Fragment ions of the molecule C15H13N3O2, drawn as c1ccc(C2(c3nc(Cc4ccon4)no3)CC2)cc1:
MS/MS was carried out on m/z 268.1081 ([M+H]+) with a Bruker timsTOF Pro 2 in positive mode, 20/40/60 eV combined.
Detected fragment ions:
        Peak m/z    intensity (%)       assignment
          91.055               27            C7H7+
         115.055               54            C9H7+
         117.071              100            C9H9+
         145.066                6
         268.109                7      C15H14N3O2+
Collision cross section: 156.4
